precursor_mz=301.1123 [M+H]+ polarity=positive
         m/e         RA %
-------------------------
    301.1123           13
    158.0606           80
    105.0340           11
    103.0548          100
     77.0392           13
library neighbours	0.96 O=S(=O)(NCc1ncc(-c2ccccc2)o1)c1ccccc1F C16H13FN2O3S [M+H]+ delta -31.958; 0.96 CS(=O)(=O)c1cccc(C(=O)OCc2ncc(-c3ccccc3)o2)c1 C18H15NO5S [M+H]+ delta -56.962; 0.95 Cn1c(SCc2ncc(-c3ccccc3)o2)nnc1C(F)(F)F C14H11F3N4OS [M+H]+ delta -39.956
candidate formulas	C15H16N4OS (+1.8 ppm), C12H23ClFO3P (-2.4 ppm), C9H16ClF3N6 (-8.9 ppm); 42 CHNOPSFCl formulas within 10 ppm
formula	C15H16N4OS
fragments	158.0606 C10H8NO+, 77.0392 C6H5+
diagnostic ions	77.0392 = phenyl
rdbe	10
smiles	CC(C)c1nc(SCc2ncc(-c3ccccc3)o2)n[nH]1
instrument	Bruker timsTOF Pro 2
collision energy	stepped 20/40/60 eV
ccs	174.6
